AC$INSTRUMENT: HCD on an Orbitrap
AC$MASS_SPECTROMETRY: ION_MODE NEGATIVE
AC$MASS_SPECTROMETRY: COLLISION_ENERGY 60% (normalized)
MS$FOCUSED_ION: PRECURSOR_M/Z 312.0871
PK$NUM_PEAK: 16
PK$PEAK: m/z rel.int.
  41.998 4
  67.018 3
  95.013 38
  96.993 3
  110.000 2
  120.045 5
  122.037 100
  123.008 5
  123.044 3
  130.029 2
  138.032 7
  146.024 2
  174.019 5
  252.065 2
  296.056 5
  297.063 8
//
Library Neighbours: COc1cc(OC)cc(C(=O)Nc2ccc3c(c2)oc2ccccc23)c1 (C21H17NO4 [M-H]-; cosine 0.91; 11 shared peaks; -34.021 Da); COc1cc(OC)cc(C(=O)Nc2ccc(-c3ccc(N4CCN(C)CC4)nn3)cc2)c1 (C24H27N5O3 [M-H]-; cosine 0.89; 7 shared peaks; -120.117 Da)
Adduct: [M-H]-
Neutral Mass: 313.0950
Formula: C17H15NO5
Fragments: 297.063 C16H11NO5-, 296.056 C16H10NO5-, 174.019 C9H4NO3-, 122.037 C7H6O2-, 120.045 C7H6NO-
Class: Organoheterocyclic compounds / Isocoumarans
Smiles: COc1cc(OC)cc(C(=O)Nc2ccc3c(c2)COC3=O)c1
Name: 3,5-dimethoxy-N-(1-oxo-1,3-dihydro-2-benzofuran-5-yl)benzamide
